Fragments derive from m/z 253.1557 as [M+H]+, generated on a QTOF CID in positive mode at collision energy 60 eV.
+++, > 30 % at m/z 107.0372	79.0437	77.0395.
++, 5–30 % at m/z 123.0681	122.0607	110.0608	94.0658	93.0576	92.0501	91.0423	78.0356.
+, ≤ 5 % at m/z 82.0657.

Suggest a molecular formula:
C13H20N2O3
Connectivity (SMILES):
COc1cccc(CN2CC(OC)CC2CO)n1
